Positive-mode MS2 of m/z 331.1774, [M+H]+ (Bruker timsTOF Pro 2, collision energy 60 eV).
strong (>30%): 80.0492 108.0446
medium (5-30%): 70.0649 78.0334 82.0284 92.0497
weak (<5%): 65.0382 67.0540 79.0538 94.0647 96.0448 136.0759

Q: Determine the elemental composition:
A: C17H22N4O3
Q: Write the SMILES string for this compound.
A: CCOc1ncccc1CNC(=O)N1CCCC1c1cc(C)no1
